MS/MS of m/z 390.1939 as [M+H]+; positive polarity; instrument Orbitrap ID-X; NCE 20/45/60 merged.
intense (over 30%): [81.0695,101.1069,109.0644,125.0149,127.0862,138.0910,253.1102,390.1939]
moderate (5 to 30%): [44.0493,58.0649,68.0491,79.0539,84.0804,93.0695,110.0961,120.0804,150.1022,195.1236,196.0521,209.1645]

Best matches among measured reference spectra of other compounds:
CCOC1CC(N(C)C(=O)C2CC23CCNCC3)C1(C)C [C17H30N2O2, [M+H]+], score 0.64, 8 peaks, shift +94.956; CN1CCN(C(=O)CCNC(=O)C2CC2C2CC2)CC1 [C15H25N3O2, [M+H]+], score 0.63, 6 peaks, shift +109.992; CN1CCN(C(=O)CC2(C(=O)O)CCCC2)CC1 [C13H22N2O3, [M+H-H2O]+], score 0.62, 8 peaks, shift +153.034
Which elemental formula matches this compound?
C21H28ClN3O2
Degrees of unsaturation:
9
Annotated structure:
CC1CN(C(=O)C2CC23CCNCC3)CCN1C(=O)Cc1cccc(Cl)c1
